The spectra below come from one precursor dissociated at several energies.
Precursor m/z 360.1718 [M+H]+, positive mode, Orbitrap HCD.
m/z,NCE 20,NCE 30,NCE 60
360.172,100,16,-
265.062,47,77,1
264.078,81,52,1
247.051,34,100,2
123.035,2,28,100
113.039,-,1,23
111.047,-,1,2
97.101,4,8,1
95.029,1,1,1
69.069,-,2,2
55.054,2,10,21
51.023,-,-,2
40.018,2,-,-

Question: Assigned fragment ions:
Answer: 265.062 C15H9N2O3+, 264.078 C12H11FN3O3+, 247.051 C12H8FN2O3+, 55.054 C4H7+
Question: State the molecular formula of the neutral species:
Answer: C19H22FN3O3
Question: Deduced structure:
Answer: C1CCCCCC1NC(=O)c1nn(-c2ccc(F)cc2)c(=O)cc1OC
